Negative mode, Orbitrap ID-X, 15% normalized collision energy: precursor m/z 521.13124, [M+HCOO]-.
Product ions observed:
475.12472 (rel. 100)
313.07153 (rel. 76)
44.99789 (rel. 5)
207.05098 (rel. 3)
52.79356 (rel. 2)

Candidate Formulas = C22H28ClF3N2S2 (-0.9 ppm), C18H21N8O6P (+1.8 ppm), C14H22Cl2F4N10 (-2.5 ppm), C23H24O11 (+2.5 ppm), C14H26F5N2O8P (-3.5 ppm); 196 CHNOPSFCl formulas within 5 ppm
Formula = C23H24O11
Precursor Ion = C24H25O13-
Neutral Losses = CH2O2 (formic acid from the adduct) to 475.12472
Rdbe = 12
Class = Phenylpropanoids and polyketides / Flavonoids
Np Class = Shikimates and Phenylpropanoids > Flavonoids > Flavones
Smiles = OCC1OC(Oc2cc3oc(-c4ccc(OC)cc4)cc(=O)c3c(O)c2OC)C(O)C(O)C1O
Name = linaroside
